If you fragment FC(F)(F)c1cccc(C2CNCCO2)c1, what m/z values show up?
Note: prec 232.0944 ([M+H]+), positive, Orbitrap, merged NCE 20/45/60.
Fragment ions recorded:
mass/charge:
133.0448 141.0511 153.0512 159.0419 166.0465 168.0623 214.0844 232.0951
Relative intensity:
129 73 63 100 65 114 103 999
ion:
[C9H6F+] [C8H7F2+] [C9H7F2+] [C8H6F3+] [C9H6F2N+] [C9H8F2N+] [C11H11F3N+] [C11H13F3NO+]
